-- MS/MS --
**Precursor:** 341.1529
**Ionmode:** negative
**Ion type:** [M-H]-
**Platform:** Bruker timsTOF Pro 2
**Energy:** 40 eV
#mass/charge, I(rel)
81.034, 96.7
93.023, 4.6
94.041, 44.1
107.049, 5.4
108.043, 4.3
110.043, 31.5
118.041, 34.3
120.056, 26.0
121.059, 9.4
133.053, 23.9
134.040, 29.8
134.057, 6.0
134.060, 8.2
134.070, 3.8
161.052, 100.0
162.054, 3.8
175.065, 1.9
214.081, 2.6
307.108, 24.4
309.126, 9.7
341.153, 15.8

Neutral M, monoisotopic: 342.1604
Calculated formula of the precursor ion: C17H18FN6O-
So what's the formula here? C17H19FN6O
Groups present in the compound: methoxy, tertiary amine, benzene ring, pyrrolidine, pyrazole, aryl fluoride
Connectivity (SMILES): COC1CC(c2ncn[nH]2)N(Cc2ccn(-c3ccc(F)cc3)n2)C1
